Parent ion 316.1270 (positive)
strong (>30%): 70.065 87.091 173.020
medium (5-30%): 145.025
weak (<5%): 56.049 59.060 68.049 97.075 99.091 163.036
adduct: [M+H]+
candidate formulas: C9H22FN5O2S2 (-0.5 ppm), C15H20F2NO2P (-0.8 ppm), C14H16F3N3O2 (+0.8 ppm), C11H26ClN3OS2 (-2.7 ppm); 25 CHNOPSFCl formulas within 5 ppm
formula: C14H16F3N3O2
diagnostic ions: 70.065 = pyrrolinium (proline/pyrrolidine immonium)
smiles: NC1CCN(C(=O)CNC(=O)c2cccc(C(F)(F)F)c2)C1
instrument: Orbitrap ID-X
collision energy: NCE 60
